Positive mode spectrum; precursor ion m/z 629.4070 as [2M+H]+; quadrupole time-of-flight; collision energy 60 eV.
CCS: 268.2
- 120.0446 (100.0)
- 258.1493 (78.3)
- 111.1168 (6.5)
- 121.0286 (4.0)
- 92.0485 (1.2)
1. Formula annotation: C19H26N2O2
2. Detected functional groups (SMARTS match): amide; benzene ring
3. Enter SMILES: CC1(C)CCCC(C(=O)Nc2ccc(C(=O)NC3CC3)cc2)C1
4. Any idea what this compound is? N-cyclopropyl-4-(3,3-dimethylcyclohexaneamido)benzamide
